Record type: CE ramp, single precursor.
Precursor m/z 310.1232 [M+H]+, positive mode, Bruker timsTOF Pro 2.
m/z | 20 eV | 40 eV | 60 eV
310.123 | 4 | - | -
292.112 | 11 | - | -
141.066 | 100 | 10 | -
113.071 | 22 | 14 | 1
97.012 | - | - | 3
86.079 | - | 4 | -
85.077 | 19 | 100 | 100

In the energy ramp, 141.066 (C6H9N2O2+) starts as the base peak and 85.077 (C4H9N2+) ends as it.
1. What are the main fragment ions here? 292.112 C14H18N3O2S+; 141.066 C6H9N2O2+; 113.071 C5H9N2O+; 85.077 C4H9N2+
2. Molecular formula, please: C14H19N3O3S
3. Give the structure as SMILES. O=C1CNCCN1CC(=O)N1CCOC(c2cccs2)C1
